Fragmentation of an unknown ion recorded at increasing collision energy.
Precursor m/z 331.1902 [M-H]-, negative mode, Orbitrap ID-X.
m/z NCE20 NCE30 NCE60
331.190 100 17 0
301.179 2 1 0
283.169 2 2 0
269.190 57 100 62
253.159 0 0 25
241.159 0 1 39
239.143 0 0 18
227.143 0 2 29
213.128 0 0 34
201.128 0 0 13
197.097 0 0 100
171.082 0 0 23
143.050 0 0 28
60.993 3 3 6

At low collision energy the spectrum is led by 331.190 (C20H27O4-); at high energy, 197.097 (C14H13O-) takes over.
Assign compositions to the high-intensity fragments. 269.190 C19H25O-; 253.159 C18H21O-; 241.159 C17H21O-; 239.143 C17H19O-; 227.143 C16H19O-; 213.128 C15H17O-; 201.128 C14H17O-; 197.097 C14H13O-. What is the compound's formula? C20H28O4. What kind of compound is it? Hydrophenanthrenes. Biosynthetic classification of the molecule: Terpenoids; Diterpenoids; Pimarane and Isopimarane diterpenoids. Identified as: sphaeropsidin C. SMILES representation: C=CC1(C)C=C2C(=O)CC3C(C)(C)CCCC3(C(=O)O)C2(O)CC1. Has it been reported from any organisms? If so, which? Sphaeropsis sapinea, Diplodia quercivora and 1 more.
